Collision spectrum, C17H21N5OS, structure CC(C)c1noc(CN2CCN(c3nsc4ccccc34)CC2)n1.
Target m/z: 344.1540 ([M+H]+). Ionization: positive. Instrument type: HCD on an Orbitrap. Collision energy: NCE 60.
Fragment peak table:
# high [30-100%]
82.0648 [C5H8N+],98.0835 [C5H10N2+],177.0481 [C9H9N2S+]
# mid [5-30%]
70.0648 [C4H8N+],83.0600 [C4H7N2+],136.0215 [C7H6NS+],151.0323 [C7H7N2S+],175.0324 [C9H7N2S+],189.0483 [C10H9N2S+],203.0639 [C11H11N2S+],217.0671,232.0906 [C12H14N3S+]
